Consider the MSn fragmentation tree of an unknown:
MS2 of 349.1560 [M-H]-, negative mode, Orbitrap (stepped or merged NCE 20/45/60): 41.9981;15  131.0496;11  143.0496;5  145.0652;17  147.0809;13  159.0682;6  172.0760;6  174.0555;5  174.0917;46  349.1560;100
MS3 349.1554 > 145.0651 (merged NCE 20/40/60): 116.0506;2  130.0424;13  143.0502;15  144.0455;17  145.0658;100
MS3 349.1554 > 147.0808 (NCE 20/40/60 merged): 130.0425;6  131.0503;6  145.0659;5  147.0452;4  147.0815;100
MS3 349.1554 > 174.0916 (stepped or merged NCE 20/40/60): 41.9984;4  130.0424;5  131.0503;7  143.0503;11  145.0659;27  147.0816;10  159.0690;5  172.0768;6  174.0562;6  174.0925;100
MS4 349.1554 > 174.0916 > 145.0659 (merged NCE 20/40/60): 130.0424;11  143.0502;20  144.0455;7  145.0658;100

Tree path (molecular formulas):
C21H21N2O3- -(C11H12N2O2)-> C10H9O-
C21H21N2O3- -(C11H10N2O2)-> C10H11O-
C21H21N2O3- -(C10H9NO2)-> C11H12NO- -(CH3N)-> C10H9O-
Empirical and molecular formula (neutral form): C21H22N2O3
Inferred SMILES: NC(=O)c1ccccc1CCC(=O)N1Cc2ccc(O)cc2C2(CC2)C1
